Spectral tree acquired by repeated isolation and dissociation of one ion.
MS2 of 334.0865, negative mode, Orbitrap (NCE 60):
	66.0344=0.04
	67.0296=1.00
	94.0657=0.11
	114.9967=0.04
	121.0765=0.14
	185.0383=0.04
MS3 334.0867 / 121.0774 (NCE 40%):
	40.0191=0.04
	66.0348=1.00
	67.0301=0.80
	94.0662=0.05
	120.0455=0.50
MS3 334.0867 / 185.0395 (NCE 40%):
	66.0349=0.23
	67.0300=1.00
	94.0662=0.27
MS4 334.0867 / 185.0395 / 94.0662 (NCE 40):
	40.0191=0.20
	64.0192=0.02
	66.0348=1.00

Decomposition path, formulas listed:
C15H16N3O4S-, minus C8H7NO4S gives C7H9N2-
ADDUCT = [M-H]-
FORMULA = C15H17N3O4S
SMILES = CN(c1ccc(C(=O)O)cc1)S(=O)(=O)c1ccnn1C1CCC1
